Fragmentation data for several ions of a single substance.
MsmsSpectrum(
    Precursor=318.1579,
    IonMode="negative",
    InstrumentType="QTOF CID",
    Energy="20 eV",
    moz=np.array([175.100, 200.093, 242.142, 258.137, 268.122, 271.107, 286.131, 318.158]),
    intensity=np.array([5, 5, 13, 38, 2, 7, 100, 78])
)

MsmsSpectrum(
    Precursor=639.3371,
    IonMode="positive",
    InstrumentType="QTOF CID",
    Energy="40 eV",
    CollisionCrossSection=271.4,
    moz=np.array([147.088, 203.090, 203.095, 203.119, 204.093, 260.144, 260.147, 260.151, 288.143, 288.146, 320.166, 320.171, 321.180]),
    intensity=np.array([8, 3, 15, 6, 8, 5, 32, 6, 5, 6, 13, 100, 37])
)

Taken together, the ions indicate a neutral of 319.1652 from 318.1579 as [M-H]-; 319.1649 from 639.3371 as [2M+H]+.
Question: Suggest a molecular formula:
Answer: C15H21N5O3
Question: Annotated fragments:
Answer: from the [2M+H]+ precursor, 320.171 C15H22N5O3+; 288.146 C14H18N5O2+; 260.151 C13H18N5O+
Question: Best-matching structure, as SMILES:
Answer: COC(=O)C(C)(C)NC(=O)c1cc(-c2c(C)nn(C)c2C)n[nH]1
Question: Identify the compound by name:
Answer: methyl 2-methyl-2-({1',3',5'-trimethyl-1H,1'H-[3,4'-bipyrazol]-5-yl}formamido)propanoate
